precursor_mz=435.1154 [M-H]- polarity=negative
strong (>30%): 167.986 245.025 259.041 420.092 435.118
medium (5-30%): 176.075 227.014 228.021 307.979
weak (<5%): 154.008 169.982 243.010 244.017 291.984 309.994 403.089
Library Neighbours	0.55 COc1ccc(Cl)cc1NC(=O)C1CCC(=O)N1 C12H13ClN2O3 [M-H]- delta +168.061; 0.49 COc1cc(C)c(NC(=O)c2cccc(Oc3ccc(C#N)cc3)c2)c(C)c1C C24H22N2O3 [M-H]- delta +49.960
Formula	C21H25ClN2O4S
Fragments	420.092 C20H21ClN2O4S-; 307.979 C13H7ClNO4S-; 228.021 C13H7ClNO-; 176.075 C7H14NO2S-; 167.986 C7H3ClNO2-
Smiles	COc1ccc(Cl)cc1NC(=O)c1cccc(S(=O)(=O)N(C)C2CCCCC2)c1
Name	N-(5-chloro-2-methoxyphenyl)-3-[cyclohexyl(methyl)sulfamoyl]benzamide
Instrument	Bruker timsTOF Pro 2
Collision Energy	40 eV
Ccs	202.3
